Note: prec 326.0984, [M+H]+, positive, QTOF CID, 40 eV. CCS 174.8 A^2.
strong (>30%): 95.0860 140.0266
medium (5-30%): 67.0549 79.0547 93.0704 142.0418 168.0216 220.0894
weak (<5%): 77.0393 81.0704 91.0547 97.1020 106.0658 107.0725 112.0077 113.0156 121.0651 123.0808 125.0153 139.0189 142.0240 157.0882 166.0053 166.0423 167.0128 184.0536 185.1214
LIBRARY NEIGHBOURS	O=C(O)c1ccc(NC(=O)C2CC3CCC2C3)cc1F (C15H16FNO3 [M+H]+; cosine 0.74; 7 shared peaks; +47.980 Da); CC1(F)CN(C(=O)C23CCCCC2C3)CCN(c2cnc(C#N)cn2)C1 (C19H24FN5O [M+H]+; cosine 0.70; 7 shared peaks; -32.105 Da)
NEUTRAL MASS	325.0903
CANDIDATE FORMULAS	C14H19N3O2S2 (-2.3 ppm), C16H20ClNO2S (+2.4 ppm), C22H15NS (-4.3 ppm), C11H12FN7O4 (-7.2 ppm), C11H14F3N3O5 (+7.9 ppm); 68 CHNOPSFCl formulas within 10 ppm
FORMULA	C16H20ClNO2S
SMILES	c1cc(NC(=O)CC2=CCCCC2)cc(CS(C)=O)c1Cl
